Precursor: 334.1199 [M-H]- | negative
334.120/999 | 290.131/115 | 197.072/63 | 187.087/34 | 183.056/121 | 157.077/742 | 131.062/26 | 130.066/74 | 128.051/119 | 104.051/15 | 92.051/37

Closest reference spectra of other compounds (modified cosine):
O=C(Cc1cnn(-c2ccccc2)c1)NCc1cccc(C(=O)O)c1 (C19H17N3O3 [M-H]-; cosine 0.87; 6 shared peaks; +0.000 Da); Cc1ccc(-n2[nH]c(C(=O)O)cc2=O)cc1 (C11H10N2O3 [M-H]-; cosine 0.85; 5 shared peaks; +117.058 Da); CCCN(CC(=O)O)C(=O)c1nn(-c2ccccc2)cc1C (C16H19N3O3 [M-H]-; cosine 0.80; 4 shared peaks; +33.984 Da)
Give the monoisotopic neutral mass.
335.1270
Formula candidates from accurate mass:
C19H17N3O3 (+0.6 ppm), C14H18ClN7O (+3.1 ppm), C12H14FN9O2 (+5.2 ppm), C11H21F4N3O2S (-5.6 ppm), C19H17F4N (-7.6 ppm); 61 CHNOPSFCl formulas within 10 ppm
Which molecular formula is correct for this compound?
C19H17N3O3
Peak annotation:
183.056 C11H7N2O-; 157.077 C10H9N2-; 128.051 C9H6N-
Equivalents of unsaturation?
13
Deduced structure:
O=C(Cc1cnn(-c2ccccc2)c1)NCc1ccc(C(=O)O)cc1
Instrument:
Bruker timsTOF Pro 2
Collision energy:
20/40/60 eV combined
CCS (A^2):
179.9
